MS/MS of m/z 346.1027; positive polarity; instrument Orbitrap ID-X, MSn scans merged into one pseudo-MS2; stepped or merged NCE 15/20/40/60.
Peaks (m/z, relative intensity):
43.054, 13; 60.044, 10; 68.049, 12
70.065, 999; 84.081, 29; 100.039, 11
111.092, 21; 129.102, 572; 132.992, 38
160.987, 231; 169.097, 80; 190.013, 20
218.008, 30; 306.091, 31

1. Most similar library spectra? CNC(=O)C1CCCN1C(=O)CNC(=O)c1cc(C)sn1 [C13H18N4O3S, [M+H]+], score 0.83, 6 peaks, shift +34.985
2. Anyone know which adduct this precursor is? [M+H]+
3. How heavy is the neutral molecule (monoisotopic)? 345.0959
4. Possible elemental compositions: C25H12FN (+0.1 ppm), C11H22Cl2FN5S (-0.8 ppm), C14H17F2N3O3S (-1.3 ppm), C16H21ClFNO2S (-3.3 ppm), C17H19N3OS2 (-4.4 ppm); 37 CHNOPSFCl formulas within 5 ppm
5. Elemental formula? C14H17F2N3O3S
6. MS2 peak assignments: 306.091 C14H16N3O3S+, 169.097 C8H13N2O2+, 160.987 C6H3F2OS+, 132.992 C5H3F2S+, 129.102 C6H13N2O+, 70.065 C4H8N+
7. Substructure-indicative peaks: 70.065 = pyrrolinium (proline/pyrrolidine immonium)
8. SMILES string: CNC(=O)C1CCCN1C(=O)CNC(=O)c1ccsc1C(F)F
